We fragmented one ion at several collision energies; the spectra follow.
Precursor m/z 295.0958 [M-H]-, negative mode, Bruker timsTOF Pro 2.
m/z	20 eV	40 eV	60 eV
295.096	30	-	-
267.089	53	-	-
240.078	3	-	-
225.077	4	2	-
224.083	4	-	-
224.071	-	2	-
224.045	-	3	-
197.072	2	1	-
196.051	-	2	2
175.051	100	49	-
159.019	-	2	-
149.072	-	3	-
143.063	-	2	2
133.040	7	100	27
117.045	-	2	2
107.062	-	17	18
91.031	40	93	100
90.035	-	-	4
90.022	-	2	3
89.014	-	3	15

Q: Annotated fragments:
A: 175.051 C9H7N2O2-; 133.040 C7H5N2O-; 107.062 C6H7N2-
Q: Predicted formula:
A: C14H12N6O2
Q: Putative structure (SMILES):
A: CC(=O)Nc1cccc(NC(=O)c2ccc3nnnn3c2)c1
